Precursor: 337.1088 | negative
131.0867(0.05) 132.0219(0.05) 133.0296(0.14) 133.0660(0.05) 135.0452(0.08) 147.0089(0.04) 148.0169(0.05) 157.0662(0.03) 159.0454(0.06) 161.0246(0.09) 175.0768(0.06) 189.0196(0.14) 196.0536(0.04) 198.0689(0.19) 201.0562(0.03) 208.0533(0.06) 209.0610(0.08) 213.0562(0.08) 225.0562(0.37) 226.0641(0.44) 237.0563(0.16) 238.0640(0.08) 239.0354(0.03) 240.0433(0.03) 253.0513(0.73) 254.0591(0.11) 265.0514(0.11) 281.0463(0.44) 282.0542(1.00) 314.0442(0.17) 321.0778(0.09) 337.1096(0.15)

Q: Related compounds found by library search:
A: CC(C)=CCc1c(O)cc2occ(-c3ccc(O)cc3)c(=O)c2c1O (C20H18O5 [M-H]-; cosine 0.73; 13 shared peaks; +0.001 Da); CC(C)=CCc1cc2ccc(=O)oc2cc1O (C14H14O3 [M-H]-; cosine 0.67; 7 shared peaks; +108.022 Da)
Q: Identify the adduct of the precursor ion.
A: [M-H]-
Q: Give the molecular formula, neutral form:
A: C20H18O5
Q: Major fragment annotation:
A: 282.0542 C16H10O5-, 281.0463 C16H9O5-, 253.0513 C15H9O4-, 237.0563 C15H9O3-, 226.0641 C14H10O3-, 225.0562 C14H9O3-, 198.0689 C13H10O2-, 189.0196 C10H5O4-
Q: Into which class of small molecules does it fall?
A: Isoflavonoids
Q: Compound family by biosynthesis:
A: Shikimates and Phenylpropanoids > Isoflavonoids > Isoflavones
Q: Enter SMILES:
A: CC(C)=CCc1c(O)cc(O)c2c(=O)c(-c3ccc(O)cc3)coc12
Q: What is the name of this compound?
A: Lupiwighteone
Q: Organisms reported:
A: Glycyrrhiza uralensis, Vigna angularis, among others
Q: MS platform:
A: Orbitrap ID-X
Q: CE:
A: 60% (normalized)
